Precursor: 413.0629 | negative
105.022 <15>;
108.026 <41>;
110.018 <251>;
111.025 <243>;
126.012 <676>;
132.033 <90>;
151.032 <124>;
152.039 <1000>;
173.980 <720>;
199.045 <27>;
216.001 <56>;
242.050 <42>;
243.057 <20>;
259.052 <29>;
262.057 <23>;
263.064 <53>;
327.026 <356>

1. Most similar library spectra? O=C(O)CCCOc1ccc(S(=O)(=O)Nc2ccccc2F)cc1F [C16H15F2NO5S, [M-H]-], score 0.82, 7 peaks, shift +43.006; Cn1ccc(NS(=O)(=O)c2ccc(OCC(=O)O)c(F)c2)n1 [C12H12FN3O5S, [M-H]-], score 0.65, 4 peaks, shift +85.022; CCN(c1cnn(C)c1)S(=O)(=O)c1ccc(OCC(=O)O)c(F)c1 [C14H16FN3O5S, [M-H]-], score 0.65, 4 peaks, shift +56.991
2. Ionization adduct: [M-H]-
3. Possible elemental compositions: C17H16F2N2O6S (+1.1 ppm), C28H14O2S (-3.1 ppm), C13H15F5N6S2 (-4.3 ppm); 280 CHNOPSFCl formulas within 10 ppm
4. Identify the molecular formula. C17H16F2N2O6S
5. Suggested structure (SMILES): NC(=O)c1ccc(NS(=O)(=O)c2ccc(OCCCC(=O)O)c(F)c2)c(F)c1
6. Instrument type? Bruker timsTOF Pro 2
7. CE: 40 eV
8. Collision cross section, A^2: 178.8
